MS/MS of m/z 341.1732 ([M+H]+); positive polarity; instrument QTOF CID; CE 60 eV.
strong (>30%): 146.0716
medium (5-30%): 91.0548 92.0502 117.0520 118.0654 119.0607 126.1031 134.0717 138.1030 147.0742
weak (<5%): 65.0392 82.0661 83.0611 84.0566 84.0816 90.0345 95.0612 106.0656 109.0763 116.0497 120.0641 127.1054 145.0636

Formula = C17H20N6O2
Fragments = 146.0716 C8H8N3+, 138.1030 C7H12N3+, 134.0717 C7H8N3+, 126.1031 C6H12N3+, 119.0607 C7H7N2+, 109.0763 C6H9N2+, 92.0502 C6H6N+, 84.0816 C5H10N+
Groups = amide, pyridine, piperidine, pyrazole
Smiles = CC(=O)N1CCCC(c2noc(Cn3ncc4cc(C)cnc43)n2)C1
